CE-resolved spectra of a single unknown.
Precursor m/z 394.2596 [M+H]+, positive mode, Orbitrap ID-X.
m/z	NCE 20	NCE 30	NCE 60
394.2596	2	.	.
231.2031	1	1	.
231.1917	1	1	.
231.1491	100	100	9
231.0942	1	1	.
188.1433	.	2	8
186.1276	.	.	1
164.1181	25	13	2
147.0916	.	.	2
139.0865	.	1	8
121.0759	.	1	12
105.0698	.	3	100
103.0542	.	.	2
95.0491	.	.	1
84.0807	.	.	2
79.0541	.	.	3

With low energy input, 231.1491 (C14H19N2O+) is the prominent product ion; with high energy input, 105.0698 (C8H9+) is.
formula	C23H31N5O
smiles	O=C(NC1CCN(CCc2ccccc2)CC1)N1CCN(c2ccccn2)CC1
name	N-[1-(2-phenylethyl)piperidin-4-yl]-4-(pyridin-2-yl)piperazine-1-carboxamide
